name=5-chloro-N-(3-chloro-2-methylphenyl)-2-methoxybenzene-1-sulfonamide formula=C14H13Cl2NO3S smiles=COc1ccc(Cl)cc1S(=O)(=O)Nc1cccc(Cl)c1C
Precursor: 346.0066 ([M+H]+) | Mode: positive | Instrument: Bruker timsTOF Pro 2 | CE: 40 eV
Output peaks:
strong (>30%): 140.027 [C7H7ClN+] 141.035
medium (5-30%): 77.039 [C6H5+] 104.049 [C7H6N+] 105.057 [C7H7N+] 106.065 [C7H8N+] 111.000 [C6H4Cl+] 113.016 [C6H6Cl+] 128.026 [C6H7ClN+] 156.022
Collision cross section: 173.3
